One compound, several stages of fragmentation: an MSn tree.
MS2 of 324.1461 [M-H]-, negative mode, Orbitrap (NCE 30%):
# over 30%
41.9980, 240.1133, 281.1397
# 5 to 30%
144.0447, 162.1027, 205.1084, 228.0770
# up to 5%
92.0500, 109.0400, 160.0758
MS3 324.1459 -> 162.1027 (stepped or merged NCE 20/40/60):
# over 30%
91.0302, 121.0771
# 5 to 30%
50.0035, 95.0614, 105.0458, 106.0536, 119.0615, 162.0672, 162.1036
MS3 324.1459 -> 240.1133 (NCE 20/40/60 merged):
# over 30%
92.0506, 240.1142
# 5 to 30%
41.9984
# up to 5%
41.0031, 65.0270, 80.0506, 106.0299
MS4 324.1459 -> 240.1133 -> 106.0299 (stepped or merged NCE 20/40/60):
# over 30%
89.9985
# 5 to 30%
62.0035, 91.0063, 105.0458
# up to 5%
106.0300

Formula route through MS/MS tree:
C17H18N5O2- -(C8H6N2O2)-> C9H12N3-
FORMULA	C17H19N5O2
SMILES	CC1=C(C(=O)Nc2ccccc2)C(c2cn(C)nc2C)NC(=O)N1
